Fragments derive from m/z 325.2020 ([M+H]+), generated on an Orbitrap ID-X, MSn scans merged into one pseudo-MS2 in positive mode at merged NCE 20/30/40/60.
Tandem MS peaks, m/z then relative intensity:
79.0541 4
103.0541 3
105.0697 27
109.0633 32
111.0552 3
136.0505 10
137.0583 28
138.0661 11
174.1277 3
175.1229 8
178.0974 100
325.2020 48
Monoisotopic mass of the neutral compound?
324.1950
Which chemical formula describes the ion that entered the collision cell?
C19H25N4O+
Fragment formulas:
178.0974 C9H12N3O+, 175.1229 C11H15N2+, 138.0661 C6H8N3O+, 137.0583 C6H7N3O+, 136.0505 C6H6N3O+, 109.0633 C5H7N3+, 105.0697 C8H9+, 79.0541 C6H7+
From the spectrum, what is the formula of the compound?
C19H24N4O
Give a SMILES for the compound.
O=c1c(N2CCN(CCc3ccccc3)CC2)nccn1C1CC1
Name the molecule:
1-cyclopropyl-3-[4-(2-phenylethyl)piperazin-1-yl]-1,2-dihydropyrazin-2-one
